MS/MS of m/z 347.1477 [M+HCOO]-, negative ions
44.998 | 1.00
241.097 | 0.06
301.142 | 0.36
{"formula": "C14H18N6O2", "fragments": "301.142 C14H17N6O2-", "neutral_losses": "CH2O2 (formic acid from the adduct) to 301.142", "rdbe": "9", "smiles": "CCn1nccc1CN(CCO)c1ncnc2onc(C)c12", "instrument": "Orbitrap ID-X", "collision_energy": "NCE 15"}
